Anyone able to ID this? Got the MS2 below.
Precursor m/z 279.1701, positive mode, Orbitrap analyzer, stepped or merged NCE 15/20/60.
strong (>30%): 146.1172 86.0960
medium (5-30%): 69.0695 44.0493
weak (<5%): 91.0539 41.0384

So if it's [M+H]+, the molecule itself is 279.1701 - 1.0073 = 278.1628 Da.
5 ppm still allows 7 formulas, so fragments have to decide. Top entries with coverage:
C13H24F2N2S 0.0 ppm, 45%
C15H22N2O3 -0.8 ppm, 100%
C9H23N6O2P +2.9 ppm, 98%
C8H19FN8O2 +4.8 ppm, 98%
C12H23FN2O4 -4.9 ppm, 98%
Rather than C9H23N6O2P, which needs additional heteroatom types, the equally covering C15H22N2O3 is selected (-0.8 ppm, RDBE 6).
Identify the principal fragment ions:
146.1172 C7H16NO2+, loss of C8H7NO
91.0539 C7H7+, loss of C8H16N2O3; benzyl/tropylium
86.0960 C5H12N+, loss of C10H11NO3; leucine/isoleucine immonium
69.0695 C5H9+, loss of C10H14N2O3
44.0493 C2H6N+, loss of C13H17NO3
Interpreted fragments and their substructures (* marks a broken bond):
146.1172 *NC(C(=O)OC)C(C)CC
91.0539 *Cc1ccccc1
86.0960 *NC(*)C(C)CC
69.0695 *C(*)C(C)CC
Verdict: CCC(C)C(NC(=O)NCc1ccccc1)C(=O)OC (formula C15H22N2O3).
